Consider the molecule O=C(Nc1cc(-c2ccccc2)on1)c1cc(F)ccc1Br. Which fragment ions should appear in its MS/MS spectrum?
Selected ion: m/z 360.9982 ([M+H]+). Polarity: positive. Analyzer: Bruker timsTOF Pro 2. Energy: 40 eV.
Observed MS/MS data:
77.040	2
105.034	5
116.050	3
172.940	17
200.936	100
